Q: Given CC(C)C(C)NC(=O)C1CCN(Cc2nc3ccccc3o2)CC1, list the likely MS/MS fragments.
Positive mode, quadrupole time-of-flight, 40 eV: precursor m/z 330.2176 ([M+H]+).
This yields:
96.081 288 C6H10N+
98.060 76 C5H8NO+
112.076 83 C6H10NO+
124.076 69 C7H10NO+
126.092 298 C7H12NO+
168.139 79 C10H18NO+
211.181 999 C12H23N2O+
CCS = 186.1
